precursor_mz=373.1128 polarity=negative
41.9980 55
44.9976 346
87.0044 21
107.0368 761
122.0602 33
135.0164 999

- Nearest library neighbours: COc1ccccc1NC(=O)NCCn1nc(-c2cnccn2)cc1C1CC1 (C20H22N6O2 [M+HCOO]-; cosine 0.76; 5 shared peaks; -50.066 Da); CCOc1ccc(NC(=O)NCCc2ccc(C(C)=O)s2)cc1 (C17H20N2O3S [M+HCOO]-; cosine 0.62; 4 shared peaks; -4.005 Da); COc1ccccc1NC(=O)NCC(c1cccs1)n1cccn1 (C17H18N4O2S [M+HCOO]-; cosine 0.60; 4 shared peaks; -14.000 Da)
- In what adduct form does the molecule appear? [M+HCOO]-
- Neutral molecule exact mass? 328.1147
- Formula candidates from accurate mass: C14H15F3N4O2 (-0.3 ppm), C14H23F3OS2 (+1.1 ppm), C16H19ClF2N2O (-2.4 ppm), C9H18F6N4S (-3.2 ppm), C11H16N6O6 (+4.5 ppm); 31 CHNOPSFCl formulas within 5 ppm
- Assigned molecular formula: C14H15F3N4O2
- Assign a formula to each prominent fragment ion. 41.9980 CNO-
- SMILES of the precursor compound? COc1cccc(NC(=O)NCCn2ccc(C(F)(F)F)n2)c1
- Instrument: Orbitrap ID-X
- Energy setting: 60% (normalized)
